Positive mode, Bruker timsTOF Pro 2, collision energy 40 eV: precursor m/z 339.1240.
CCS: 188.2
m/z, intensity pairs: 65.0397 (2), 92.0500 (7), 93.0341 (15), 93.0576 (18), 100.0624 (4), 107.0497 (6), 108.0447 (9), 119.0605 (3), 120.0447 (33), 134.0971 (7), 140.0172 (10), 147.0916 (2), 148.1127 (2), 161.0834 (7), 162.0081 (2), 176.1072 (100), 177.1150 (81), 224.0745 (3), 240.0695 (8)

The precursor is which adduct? [M+H]+
Which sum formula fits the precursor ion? C13H19N6O3S+
Which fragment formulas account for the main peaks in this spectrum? 240.0695 C11H14NO3S+; 176.1072 C11H14NO+; 140.0172 C6H6NOS+; 134.0971 C9H12N+; 120.0447 C7H6NO+; 100.0624 C2H6N5+; 93.0576 C6H7N+; 92.0500 C6H6N+
Deduce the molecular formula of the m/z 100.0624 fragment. C2H6N5+
Proposed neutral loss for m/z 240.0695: C2H5N5
Elemental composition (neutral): C13H18N6O3S
Functional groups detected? amide; aniline nitrogen; sulfonamide; benzene ring
SMILES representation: Cn1nnc(NS(=O)(=O)c2ccc(NC(=O)C(C)(C)C)cc2)n1
Name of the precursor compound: 2,2-dimethyl-N-{4-[(2-methyl-2H-1,2,3,4-tetrazol-5-yl)sulfamoyl]phenyl}propanamide
